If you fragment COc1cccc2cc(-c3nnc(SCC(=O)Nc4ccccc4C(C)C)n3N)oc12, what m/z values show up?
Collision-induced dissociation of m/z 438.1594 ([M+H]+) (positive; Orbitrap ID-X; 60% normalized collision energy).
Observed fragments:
**++ [5-30%]** 247.0414 59.9899 263.0600 175.0391 134.0597 215.0691 106.0648 154.0415 275.0604 201.0660 303.0559 143.0729 229.0609 231.0878
**+++ [30-100%]** 174.0550 173.0471
